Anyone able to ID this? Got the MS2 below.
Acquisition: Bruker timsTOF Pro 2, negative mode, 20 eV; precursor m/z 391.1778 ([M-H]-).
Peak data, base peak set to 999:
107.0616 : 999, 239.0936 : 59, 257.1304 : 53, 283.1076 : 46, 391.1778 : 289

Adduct [M-H]- -> M = 391.1778 + 1.0073 = 392.1851 Da
Entry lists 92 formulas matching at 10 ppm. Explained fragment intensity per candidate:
C22H24N4O3 +0.6 ppm, 100%
C15H24N10OS -1.1 ppm, 100%
C12H22F2N10O3 +1.6 ppm, 100%
C10H24F4N10S +2.2 ppm, 100%
Result: C22H24N4O3 (+0.6 ppm, RDBE 13). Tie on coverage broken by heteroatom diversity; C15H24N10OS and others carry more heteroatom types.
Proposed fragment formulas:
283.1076 C16H15N2O3-, loss of C6H8N2
257.1304 C15H17N2O2-, loss of C7H6N2O
239.0936 C13H11N4O-, loss of C9H12O2
107.0616 C6H7N2-, loss of C16H16N2O3
Each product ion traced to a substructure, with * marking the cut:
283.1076 *C(=O)NCc1cccnc1Oc1ccc(OCCC)cc1
257.1304 *NCc1cccnc1Oc1ccc(OCCC)cc1
239.0936 *c1ncccc1CNC(=O)Nc1ccncc1C
107.0616 *Nc1ccncc1C
Pretty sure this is CCCOc1ccc(Oc2ncccc2CNC(=O)Nc2ccncc2C)cc1 - formula checks out as C22H24N4O3.
